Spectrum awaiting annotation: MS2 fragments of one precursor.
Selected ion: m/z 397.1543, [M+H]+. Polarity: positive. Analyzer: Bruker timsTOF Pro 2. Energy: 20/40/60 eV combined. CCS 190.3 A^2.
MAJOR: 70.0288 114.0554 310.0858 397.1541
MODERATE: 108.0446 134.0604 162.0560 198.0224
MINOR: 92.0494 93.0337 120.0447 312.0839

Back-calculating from [M+H]+, 397.1543 - 1.0073 yields a neutral mass of 396.1470 Da.
Accurate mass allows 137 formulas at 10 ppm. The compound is C17H24N4O5S (+0.7 ppm, 8 rings plus double bonds).
Major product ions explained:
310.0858 C13H16N3O4S+, loss of morpholine (C4H9NO)
198.0224 C8H8NO3S+, loss of C9H17N3O2
134.0604 C8H8NO+, loss of C9H17N3O4S
114.0554 C5H8NO2+, loss of C12H17N3O3S
108.0446 C6H6NO+, loss of C11H19N3O4S
70.0288 C3H4NO+, loss of C14H21N3O4S
Possible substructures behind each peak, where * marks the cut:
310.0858 *C(=O)N1CCN(S(=O)(=O)c2ccc(NC(C)=O)cc2)CC1
198.0224 *S(=O)(=O)c1ccc(NC(C)=O)cc1
134.0604 *c1ccc(NC(C)=O)cc1
114.0554 *C(=O)N1CCOCC1
So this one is N-(4-{[4-(morpholine-4-carbonyl)piperazin-1-yl]sulfonyl}phenyl)acetamide, C17H24N4O5S, with SMILES CC(=O)Nc1ccc(S(=O)(=O)N2CCN(C(=O)N3CCOCC3)CC2)cc1.
